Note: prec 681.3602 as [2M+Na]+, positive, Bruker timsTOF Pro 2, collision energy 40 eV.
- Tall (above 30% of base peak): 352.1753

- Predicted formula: C17H23N5O2
